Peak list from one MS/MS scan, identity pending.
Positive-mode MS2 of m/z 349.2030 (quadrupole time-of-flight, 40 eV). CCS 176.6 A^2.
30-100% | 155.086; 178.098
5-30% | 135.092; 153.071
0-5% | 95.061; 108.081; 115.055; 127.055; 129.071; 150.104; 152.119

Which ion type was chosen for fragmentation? [M+H]+. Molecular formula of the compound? C21H24N4O. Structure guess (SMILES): CC(NC(=O)N1CCC(c2c[nH]cn2)CC1)c1cccc2ccccc12.
